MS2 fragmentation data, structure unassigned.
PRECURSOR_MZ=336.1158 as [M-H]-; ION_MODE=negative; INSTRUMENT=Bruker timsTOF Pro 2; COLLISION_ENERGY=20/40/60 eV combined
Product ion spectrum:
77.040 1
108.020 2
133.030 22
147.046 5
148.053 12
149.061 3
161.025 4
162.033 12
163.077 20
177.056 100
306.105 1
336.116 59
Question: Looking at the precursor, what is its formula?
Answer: C16H16F2N3O3-
Question: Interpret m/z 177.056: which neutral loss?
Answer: C6H7F2N3
Question: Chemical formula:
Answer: C16H17F2N3O3
Question: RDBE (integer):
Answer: 9
Question: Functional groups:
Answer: amide; methoxy; benzene ring; pyrazole
Question: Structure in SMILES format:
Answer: FC(F)Cn1cc(NC(=O)C2COc3cc(OC)ccc3C2)cn1
